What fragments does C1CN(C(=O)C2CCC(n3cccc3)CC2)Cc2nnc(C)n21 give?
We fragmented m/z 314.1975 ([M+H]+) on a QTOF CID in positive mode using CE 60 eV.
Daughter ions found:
81.070(1.000) 79.054(0.589) 96.056(0.455) 139.098(0.338) 68.050(0.262) 80.050(0.232) 84.056(0.180) 120.081(0.164) 77.039(0.162) 106.065(0.156) 193.109(0.122) 110.072(0.099) 137.083(0.098) 111.079(0.095) 94.028(0.054) 82.066(0.052) 122.071(0.046) 110.061(0.044) 70.029(0.042) 118.065(0.038)
CCS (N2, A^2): 169.8
